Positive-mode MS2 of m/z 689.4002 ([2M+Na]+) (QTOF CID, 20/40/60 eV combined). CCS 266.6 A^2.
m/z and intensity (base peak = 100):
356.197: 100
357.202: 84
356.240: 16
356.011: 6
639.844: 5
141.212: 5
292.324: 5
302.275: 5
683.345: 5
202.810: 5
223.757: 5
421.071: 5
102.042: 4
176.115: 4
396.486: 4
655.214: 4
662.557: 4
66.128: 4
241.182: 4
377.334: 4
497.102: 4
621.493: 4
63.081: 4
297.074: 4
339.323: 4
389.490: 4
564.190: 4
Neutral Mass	333.2052
Formula	C18H27N3O3
Smiles	COc1cc(C(=O)N2CC(OC)CC2CN2CCCC2)cc(C)n1
